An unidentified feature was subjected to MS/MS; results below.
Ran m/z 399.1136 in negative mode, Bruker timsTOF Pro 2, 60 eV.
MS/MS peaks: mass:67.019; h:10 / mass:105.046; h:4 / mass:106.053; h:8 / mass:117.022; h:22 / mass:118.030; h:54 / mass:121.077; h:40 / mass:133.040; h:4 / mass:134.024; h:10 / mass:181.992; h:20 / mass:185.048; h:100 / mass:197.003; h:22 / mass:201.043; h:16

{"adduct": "[M-H]-", "formula": "C19H20N4O4S", "smiles": "O=C(Nc1ccc(S(=O)(=O)N2CCC(c3ncc[nH]3)CC2)cc1)c1ccco1"}
